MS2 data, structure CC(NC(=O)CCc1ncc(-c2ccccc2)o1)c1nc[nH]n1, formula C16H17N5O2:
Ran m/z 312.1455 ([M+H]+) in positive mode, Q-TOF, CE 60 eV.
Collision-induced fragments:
**+++ > 30 %** 103.0544
**++ 5–30 %** 77.0386	96.0557	105.0337	115.0541	117.0701	158.0604
**+ ≤ 5 %** 91.0539
Ion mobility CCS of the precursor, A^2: 179.6
